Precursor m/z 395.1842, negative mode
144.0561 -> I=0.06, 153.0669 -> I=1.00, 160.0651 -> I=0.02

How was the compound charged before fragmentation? [M-H]-. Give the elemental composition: C20H24N6O3. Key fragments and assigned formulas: 153.0669 C7H9N2O2-, 144.0561 C8H6N3-. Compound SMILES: CC(NC(=O)CCN1C(=O)NC2(CCCC2)C1=O)c1ccc(-n2cncn2)cc1. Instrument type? Bruker timsTOF Pro 2. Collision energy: 60 eV. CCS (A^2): 196.4.
